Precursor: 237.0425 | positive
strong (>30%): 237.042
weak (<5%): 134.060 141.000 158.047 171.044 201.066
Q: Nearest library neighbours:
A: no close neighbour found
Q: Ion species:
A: [M+H]+
Q: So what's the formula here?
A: C11H9ClN2O2
Q: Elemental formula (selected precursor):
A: C11H10ClN2O2+
Q: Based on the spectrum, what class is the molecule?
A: Diazines / Pyridazines and derivatives
Q: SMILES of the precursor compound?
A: COc1cc(Cl)nn(-c2ccccc2)c1=O
Q: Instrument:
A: Orbitrap ID-X
Q: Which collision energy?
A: 20% (normalized)
